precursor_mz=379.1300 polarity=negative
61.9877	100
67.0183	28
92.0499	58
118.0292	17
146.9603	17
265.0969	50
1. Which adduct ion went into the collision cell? [M+HCOO]-
2. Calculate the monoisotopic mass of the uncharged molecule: 334.1317
3. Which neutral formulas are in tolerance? C20H18N2O3 (+0.2 ppm), C9H23FN4O6S (-1.3 ppm), C10H24FN2O7P (+3.8 ppm); 31 CHNOPSFCl formulas within 5 ppm
4. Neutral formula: C20H18N2O3
5. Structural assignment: Cc1cc(C)cc(NC(=O)c2ccc(NC(=O)c3ccco3)cc2)c1
6. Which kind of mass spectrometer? Orbitrap ID-X
7. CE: NCE 60%
